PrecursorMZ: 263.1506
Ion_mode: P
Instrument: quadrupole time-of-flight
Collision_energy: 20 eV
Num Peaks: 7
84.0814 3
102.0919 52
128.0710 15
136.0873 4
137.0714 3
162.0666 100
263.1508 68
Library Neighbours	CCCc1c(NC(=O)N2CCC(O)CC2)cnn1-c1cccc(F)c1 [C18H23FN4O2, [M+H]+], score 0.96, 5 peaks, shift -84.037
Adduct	[M+H]+
Formula	C13H18N4O2
Precursor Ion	C13H19N4O2+
Smiles	O=C(Nc1ccc(C2CC2)nn1)N1CCC(CO)C1
